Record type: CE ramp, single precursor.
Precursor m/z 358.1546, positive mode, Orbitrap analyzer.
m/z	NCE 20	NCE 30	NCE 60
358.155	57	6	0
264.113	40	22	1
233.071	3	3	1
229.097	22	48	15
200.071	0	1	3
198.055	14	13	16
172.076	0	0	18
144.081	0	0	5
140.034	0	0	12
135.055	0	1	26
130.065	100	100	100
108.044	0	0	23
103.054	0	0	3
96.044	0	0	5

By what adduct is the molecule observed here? [M+H]+. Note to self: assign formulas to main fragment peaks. 264.113 C16H14N3O+; 229.097 C13H13N2O2+; 198.055 C12H8NO2+; 172.076 C11H10NO+; 135.055 C7H7N2O+; 130.065 C9H8N+; 108.044 C6H6NO+. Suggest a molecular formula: C22H19N3O2. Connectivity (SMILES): CN(Cc1cc2ccccc2[nH]1)C(=O)c1cnccc1Oc1ccccc1.
